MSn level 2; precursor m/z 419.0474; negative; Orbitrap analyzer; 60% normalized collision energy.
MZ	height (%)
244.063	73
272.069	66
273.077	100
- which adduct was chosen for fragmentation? [M-H]-
- Molecular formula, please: C22H14Cl2N4O
- Calculated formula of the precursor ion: C22H13Cl2N4O-
- Fragment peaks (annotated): 273.077 C16H9N4O-
- Functional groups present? amide; benzene ring; indole; pyrazole; aryl chloride
- Predicted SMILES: O=C(Nc1ccc2[nH]nc(-c3ccc4[nH]ccc4c3)c2c1)c1c(Cl)cccc1Cl
- What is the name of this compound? MD2-TLR4-IN-1
